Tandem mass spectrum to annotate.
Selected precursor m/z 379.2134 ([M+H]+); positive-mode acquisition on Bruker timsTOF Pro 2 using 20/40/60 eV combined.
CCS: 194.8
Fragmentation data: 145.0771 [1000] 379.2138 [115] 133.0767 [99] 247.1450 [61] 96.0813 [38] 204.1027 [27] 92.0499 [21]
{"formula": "C22H26N4O2", "smiles": "COc1ccccc1NC(=O)C1CCN(Cc2cnc3ccc(C)cn23)CC1"}
